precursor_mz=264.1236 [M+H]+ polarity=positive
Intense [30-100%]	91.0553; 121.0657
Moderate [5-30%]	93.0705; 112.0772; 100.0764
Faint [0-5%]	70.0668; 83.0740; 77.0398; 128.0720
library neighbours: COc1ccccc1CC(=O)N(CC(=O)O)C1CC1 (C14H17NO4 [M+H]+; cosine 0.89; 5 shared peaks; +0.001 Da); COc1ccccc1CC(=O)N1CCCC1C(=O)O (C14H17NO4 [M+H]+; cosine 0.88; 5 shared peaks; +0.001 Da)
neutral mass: 263.1158
formula: C14H17NO4
precursor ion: C14H18NO4+
fragments: 121.0657 C8H9O+, 93.0705 C7H9+, 91.0553 C7H7+
diagnostic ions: 77.0398 = phenyl, 70.0668 = pyrrolinium (proline/pyrrolidine immonium)
smiles: c1cccc(C)c1OCC(=O)N1CCCC1C(=O)O
instrument: Bruker timsTOF Pro 2
collision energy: 40 eV
ccs: 161.6
